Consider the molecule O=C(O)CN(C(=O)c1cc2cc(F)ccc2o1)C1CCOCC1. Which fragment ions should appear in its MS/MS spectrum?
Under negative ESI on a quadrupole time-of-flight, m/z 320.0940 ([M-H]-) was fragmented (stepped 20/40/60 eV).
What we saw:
BEGIN PEAKS
101.0398, 180 C8H5-
115.0188, 74 C8H3O-
121.0460, 195 C8H6F-
135.0254, 757 C8H4FO-
148.0337, 24
149.0411, 1000
163.0205, 67 C9H4FO2-
165.0361, 27 C9H6FO2-
191.0384, 68
246.0941, 24 C14H13FNO2-
248.1087, 26 C14H15FNO2-
276.1044, 557 C15H15FNO3-
320.0935, 319 C16H15FNO5-
END PEAKS
Ion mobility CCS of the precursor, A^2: 178.0
